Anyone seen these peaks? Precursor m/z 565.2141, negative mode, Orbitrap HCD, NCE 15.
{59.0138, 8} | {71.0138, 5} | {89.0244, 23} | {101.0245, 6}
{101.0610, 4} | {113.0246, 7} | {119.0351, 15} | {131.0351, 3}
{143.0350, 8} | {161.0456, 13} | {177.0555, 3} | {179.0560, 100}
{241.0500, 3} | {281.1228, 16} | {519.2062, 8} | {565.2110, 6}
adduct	[M+HCOO]-
candidate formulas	C31H31F3N2S (-0.2 ppm), C23H36O13 (+0.6 ppm), C24H37FO9S (+3.2 ppm); 174 CHNOPSFCl formulas within 5 ppm
formula	C23H36O13
fragments	519.2062 C23H35O13-; 179.0560 C6H11O6-; 161.0456 C6H9O5-; 143.0350 C6H7O4-; 119.0351 C4H7O4-; 113.0246 C5H5O3-; 89.0244 C3H5O3-; 59.0138 C2H3O2-
diagnostic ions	113.0246 = hexuronic-acid or hexose ring fragment, 59.0138 = acetate or sugar cross-ring ion
class	Lipids and lipid-like molecules > Prenol lipids > Terpene glycosides
np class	Terpenoids > Monoterpenoids
groups	ester; alcohol; glycoside
smiles	CC(=O)OCC1(O)C(O)CC2C(COC3OC(CO)C(O)C(O)C3O)=COC(OC(=O)CC(C)C)C21
reported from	Viburnum suspensum
